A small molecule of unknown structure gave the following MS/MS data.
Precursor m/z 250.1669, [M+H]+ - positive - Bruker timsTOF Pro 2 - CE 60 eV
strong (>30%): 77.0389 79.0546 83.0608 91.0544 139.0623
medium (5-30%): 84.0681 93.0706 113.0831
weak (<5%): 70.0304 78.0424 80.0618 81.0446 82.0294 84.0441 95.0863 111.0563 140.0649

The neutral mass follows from [M+H]+ as 250.1669 - 1.0073 = 249.1596 Da.
6 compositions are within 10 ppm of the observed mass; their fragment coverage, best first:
C12H19N5O +2.7 ppm, 98%
C9H20FN5O2 -1.9 ppm, 64%
C10H24N3O2P -4.0 ppm, 60%
C11H24ClN3O -4.7 ppm, 33%
C12H27NS2 +4.5 ppm, 25%
We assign C12H19N5O, which fits the MS/MS peaks best (+2.7 ppm; RDBE = 6).
Proposed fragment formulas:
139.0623 C5H7N4O+, loss of C7H13N
91.0544 C7H7+, loss of C5H13N5O
83.0608 C4H7N2+, loss of C8H13N3O
79.0546 C6H7+, loss of C6H13N5O
77.0389 C6H5+, loss of C6H15N5O
Substructures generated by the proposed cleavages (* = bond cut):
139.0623 *C(=O)Nc1nnn(C)c1C
79.0546 *CC1(C*)CCC1
Candidate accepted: n1nc(NC(=O)NC2CC3(CCC3)C2)c(C)n1C, C12H19N5O.
